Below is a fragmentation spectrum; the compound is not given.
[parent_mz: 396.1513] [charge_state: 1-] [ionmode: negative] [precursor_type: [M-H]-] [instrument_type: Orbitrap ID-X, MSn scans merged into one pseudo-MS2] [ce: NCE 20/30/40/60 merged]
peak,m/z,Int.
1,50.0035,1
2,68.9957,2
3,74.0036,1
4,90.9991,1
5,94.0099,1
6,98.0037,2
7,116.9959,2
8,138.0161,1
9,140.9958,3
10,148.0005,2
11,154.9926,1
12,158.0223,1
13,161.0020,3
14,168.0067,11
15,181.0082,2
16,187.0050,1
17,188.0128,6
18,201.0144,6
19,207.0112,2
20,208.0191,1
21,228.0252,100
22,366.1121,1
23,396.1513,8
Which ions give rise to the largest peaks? 228.0252 C8H4F6N-, 188.0128 C8H2F4N-, 168.0067 C8HF3N-
m/z 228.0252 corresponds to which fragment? C8H4F6N-
Candidate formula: C17H21F6N3O
Count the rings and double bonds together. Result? 6
Deduced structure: FC(F)(F)c1cc(NC(=O)NC2CCCCC2N(C)C)cc(C(F)(F)F)c1
